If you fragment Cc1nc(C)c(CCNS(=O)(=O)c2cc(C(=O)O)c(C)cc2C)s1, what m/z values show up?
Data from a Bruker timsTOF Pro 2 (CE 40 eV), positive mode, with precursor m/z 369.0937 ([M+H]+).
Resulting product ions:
- high (> 30 %): 149.060 140.053 127.045 126.038 99.027
- mid (5–30 %): 351.084 197.027 177.066 166.009 133.065 131.050 121.065
Ion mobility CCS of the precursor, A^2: 174.3
